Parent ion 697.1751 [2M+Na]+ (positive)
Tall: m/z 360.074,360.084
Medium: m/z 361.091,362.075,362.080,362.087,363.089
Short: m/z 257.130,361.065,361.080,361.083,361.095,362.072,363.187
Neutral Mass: 337.0919
Formula: C15H19N3O2S2
Instrument: Bruker timsTOF Pro 2
Collision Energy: 60 eV
Ccs: 272.1
